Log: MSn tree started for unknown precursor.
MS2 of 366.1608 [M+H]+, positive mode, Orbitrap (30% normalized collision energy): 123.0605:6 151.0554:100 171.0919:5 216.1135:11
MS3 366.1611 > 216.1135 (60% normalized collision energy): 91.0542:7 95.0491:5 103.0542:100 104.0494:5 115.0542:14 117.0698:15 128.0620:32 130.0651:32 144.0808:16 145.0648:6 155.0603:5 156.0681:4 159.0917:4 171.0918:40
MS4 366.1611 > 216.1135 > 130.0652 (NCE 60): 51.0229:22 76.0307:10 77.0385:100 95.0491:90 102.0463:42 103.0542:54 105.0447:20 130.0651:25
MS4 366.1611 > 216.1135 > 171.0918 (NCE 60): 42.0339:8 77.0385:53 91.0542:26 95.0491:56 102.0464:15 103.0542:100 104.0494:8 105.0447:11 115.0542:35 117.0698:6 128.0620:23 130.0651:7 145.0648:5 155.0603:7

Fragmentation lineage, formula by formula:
C21H21FN3O2+ -(C9H7FO)-> C12H14N3O+ -(C3H6N2O)-> C9H8N+
C21H21FN3O2+ -(C9H7FO)-> C12H14N3O+ -(CH3NO)-> C11H11N2+
Anyone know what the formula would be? C21H20FN3O2. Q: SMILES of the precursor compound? Cc1nn(CC(=O)NC2CCOc3ccc(F)cc32)cc1-c1ccccc1.
